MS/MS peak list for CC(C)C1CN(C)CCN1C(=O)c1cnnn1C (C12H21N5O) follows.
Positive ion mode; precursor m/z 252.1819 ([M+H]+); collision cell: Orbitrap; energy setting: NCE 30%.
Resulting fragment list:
169.133 346
143.154 400
140.130 291
113.070 999
112.112 499
82.028 393
70.065 323
56.049 357
